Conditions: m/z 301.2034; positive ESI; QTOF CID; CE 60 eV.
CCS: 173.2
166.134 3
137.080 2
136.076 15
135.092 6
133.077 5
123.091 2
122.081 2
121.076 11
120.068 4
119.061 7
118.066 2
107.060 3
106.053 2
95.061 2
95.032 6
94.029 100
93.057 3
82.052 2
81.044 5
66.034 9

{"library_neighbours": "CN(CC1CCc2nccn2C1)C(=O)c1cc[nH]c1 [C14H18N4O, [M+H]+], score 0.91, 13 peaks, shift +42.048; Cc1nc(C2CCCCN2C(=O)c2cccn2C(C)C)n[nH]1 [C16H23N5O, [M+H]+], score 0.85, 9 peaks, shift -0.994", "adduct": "[M+H]+", "neutral_mass": "300.1950", "candidate_formulas": "C17H24N4O (+3.7 ppm), C17H32S2 (+5.3 ppm), C12H24F4N4 (+8.0 ppm); 11 CHNOPSFCl formulas within 10 ppm", "formula": "C17H24N4O", "smiles": "C(C1CCc2nccn2C1)N(C)C(=O)c1cccn1C(C)C", "name": "N-({5H,6H,7H,8H-imidazo[1,2-a]pyridin-6-yl}methyl)-N-methyl-1-(propan-2-yl)-1H-pyrrole-2-carboxamide"}
